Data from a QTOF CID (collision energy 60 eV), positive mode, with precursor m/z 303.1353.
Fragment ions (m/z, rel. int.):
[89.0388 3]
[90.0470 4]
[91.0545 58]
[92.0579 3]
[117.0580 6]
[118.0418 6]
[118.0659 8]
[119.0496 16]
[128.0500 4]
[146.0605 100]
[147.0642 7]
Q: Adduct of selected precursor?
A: [M+H]+
Q: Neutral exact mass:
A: 302.1267
Q: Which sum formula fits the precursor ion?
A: C16H19N2O4+
Q: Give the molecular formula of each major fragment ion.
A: 146.0605 C9H8NO+, 119.0496 C8H7O+, 118.0659 C8H8N+, 118.0418 C8H6O+, 91.0545 C7H7+
Q: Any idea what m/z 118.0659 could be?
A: C8H8N+
Q: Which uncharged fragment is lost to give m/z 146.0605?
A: C7H11NO3
Q: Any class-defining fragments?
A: 91.0545 = benzyl/tropylium
Q: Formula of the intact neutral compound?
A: C16H18N2O4
Q: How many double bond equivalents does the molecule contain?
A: 9
Q: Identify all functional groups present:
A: carboxylic acid; amide; lactam; benzene ring; pyrrolidine
Q: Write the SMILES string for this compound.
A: O=C(O)CC1CCCN1C(=O)CN1Cc2ccccc2C1=O
